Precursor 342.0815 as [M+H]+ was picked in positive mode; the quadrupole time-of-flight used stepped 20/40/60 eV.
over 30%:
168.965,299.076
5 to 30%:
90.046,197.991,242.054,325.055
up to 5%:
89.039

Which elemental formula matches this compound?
C14H20BrN3O2
Q: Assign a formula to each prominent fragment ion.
299.076 C13H20BrN2O+, 242.054 C11H17BrN+, 168.965 C7H6Br+
Note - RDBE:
6
Please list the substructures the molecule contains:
amide, urea, benzene ring, aryl bromide
Q: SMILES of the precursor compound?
CC(C)CN(Cc1ccccc1Br)C(=O)CNC(N)=O
Exam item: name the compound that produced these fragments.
N-[(2-bromophenyl)methyl]-2-(carbamoylamino)-N-(2-methylpropyl)acetamide
